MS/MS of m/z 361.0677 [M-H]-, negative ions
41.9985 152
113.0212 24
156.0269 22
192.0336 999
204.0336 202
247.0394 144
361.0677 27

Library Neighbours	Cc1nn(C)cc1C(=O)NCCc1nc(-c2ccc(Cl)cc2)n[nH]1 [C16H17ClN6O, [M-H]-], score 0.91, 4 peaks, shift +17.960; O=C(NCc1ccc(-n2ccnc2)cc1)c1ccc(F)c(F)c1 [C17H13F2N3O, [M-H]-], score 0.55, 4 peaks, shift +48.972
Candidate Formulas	C18H11FN6S (0.0 ppm), C17H13ClF2N4O (+1.1 ppm), C9H16F6N2O4S (+4.1 ppm); 69 CHNOPSFCl formulas within 5 ppm
Formula	C17H13ClF2N4O
Smiles	O=C(NCCc1nc(-c2ccc(Cl)cc2)n[nH]1)c1cc(F)cc(F)c1
Instrument	Orbitrap ID-X
Collision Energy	NCE 45
